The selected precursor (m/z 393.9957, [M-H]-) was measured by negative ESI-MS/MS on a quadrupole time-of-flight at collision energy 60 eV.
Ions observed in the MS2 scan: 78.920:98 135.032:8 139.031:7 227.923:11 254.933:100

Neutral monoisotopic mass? 395.0036. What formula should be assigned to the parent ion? C16H14BrClN3O2-. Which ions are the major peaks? 254.933 C9H5BrClN2-; 78.920 Br-. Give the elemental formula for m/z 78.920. Br-. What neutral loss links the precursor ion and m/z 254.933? C7H9NO2. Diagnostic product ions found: 78.920 = bromide. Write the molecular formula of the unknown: C16H15BrClN3O2. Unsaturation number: 10. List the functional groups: amide; lactam; benzene ring; pyridine; aryl chloride; aryl bromide. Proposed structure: O=C1CCC(CC(=O)Nc2ccc3c(Cl)ccc(Br)c3n2)CN1. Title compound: N-(8-bromo-5-chloroquinolin-2-yl)-2-(6-oxopiperidin-3-yl)acetamide.
